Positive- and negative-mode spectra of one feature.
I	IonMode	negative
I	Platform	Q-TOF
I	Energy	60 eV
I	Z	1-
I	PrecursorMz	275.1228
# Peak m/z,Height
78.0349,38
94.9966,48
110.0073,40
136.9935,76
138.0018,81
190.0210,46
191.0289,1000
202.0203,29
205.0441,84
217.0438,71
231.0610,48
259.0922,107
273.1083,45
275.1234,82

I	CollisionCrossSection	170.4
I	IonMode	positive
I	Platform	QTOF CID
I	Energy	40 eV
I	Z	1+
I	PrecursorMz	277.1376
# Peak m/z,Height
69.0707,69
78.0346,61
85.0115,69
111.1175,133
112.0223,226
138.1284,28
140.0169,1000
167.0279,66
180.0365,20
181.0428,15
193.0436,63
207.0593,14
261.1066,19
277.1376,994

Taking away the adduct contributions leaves 276.1301 from 275.1228 as [M-H]-; 276.1303 from 277.1376 as [M+H]+.
FORMULA: C15H20N2OS
FRAGMENTS: from the [M-H]- precursor, 259.0922 C14H15N2OS-, 231.0610 C12H11N2OS-, 217.0438 C11H9N2OS-, 205.0441 C10H9N2OS-, 191.0289 C9H7N2OS-
SMILES: c12nc(C3CCCC(C)(C)C3)[nH]c(=O)c1cc(C)s2
